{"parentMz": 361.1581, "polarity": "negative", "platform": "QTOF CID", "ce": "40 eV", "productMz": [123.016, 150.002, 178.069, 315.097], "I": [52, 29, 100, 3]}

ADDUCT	[M-H]-
NEUTRAL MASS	362.1664
FORMULA	C19H26N2O3S
FRAGMENTS	315.097 C17H17NO3S-; 178.069 C10H12NS-; 150.002 C7H4NOS-; 123.016 C6H5NS-
SMILES	CCOC(=O)N1CCC(C(=O)N2CCC(C)Sc3ccccc32)CC1
NAME	ethyl 4-(2-methyl-2,3,4,5-tetrahydro-1,5-benzothiazepine-5-carbonyl)piperidine-1-carboxylate
